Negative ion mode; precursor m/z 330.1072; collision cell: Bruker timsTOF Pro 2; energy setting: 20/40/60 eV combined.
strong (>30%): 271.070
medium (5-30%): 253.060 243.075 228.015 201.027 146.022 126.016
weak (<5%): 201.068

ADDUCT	[M-H]-
FORMULA	C14H16F3N3O3
SMILES	NC(=O)CC1(O)CCCN(C(=O)c2cccc(C(F)(F)F)n2)C1
